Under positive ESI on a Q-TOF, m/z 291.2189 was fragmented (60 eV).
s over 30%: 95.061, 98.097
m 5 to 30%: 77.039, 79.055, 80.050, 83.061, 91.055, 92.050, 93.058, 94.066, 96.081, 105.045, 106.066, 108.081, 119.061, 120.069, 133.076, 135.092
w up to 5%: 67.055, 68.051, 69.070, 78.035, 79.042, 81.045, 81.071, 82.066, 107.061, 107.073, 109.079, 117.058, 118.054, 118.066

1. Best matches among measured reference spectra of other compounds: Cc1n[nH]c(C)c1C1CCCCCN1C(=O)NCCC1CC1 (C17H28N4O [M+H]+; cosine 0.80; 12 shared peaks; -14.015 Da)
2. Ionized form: [M+H]+
3. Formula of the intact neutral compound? C16H26N4O
4. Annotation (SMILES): N1(CC2CCN(C(C)=O)CC2)CCCC1c1cnn(C)c1
